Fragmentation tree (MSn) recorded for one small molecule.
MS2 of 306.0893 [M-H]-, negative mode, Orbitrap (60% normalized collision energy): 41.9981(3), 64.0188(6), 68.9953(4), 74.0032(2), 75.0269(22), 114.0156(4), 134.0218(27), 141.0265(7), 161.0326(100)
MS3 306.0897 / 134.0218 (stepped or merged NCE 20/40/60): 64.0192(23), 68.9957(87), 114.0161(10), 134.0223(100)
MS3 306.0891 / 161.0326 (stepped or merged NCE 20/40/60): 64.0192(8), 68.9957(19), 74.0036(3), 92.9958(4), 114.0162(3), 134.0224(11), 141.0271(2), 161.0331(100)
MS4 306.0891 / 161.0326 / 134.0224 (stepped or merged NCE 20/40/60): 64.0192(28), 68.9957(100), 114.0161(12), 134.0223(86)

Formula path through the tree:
C12H15F3N3OS-, minus C6H11NOS gives C6H4F3N2-, minus CHN gives C5H3F3N-
Molecular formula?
C12H16F3N3OS
What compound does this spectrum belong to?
3-[2-(propan-2-ylsulfanyl)ethyl]-1-[4-(trifluoromethyl)pyridin-2-yl]urea
SMILES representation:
CC(C)SCCNC(=O)Nc1cc(C(F)(F)F)ccn1
